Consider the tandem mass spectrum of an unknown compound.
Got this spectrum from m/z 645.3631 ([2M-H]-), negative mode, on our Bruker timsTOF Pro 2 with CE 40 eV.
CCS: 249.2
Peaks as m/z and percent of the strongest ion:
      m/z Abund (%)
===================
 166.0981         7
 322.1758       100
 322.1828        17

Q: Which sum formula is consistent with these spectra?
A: C16H25N3O4
Q: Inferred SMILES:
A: n1cc(C(=O)NCC(C(=O)O)C2CCOCC2)cn1C(C)(C)C
